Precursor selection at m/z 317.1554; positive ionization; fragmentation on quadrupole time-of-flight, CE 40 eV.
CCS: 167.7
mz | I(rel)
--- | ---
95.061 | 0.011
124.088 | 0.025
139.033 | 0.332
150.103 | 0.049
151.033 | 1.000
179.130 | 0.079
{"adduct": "[M+H]+", "neutral_mass": "316.1470", "formula": "C15H20N6S", "fragments": "179.130 C9H15N4+, 151.033 C7H7N2S+, 150.103 C8H12N3+, 139.033 C6H7N2S+", "rdbe": "9", "smiles": "CCc1nc2n(n1)CC(NCc1c(C)nc3sccn13)CC2"}
